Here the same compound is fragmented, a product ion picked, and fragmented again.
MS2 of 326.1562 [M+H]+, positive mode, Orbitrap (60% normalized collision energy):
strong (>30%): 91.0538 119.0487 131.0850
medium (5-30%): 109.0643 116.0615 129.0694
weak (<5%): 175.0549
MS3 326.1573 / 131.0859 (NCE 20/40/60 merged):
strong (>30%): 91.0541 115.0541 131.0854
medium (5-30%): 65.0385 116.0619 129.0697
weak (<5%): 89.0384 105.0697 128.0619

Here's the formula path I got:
C20H24NOS+, minus C10H13NOS gives C10H11+
FORMULA	C20H23NOS
SMILES	Cc1ccccc1C(=O)N1CCSC(c2ccccc2C)CC1
